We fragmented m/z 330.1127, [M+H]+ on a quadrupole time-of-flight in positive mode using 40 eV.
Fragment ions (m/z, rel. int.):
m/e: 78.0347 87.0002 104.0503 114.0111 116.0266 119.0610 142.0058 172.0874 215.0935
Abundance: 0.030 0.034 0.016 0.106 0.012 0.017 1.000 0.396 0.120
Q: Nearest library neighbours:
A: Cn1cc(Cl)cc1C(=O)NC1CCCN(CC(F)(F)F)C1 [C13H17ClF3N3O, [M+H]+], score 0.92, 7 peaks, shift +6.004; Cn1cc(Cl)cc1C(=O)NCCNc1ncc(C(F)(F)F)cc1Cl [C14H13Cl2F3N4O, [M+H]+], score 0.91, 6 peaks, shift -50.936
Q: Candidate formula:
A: C16H16ClN5O
Q: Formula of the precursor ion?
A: C16H17ClN5O+
Q: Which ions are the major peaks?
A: 215.0935 C11H11N4O+; 172.0874 C10H10N3+; 142.0058 C6H5ClNO+
Q: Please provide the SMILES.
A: Cn1cc(Cl)cc1C(=O)NCCc1nc(-c2ccccc2)n[nH]1
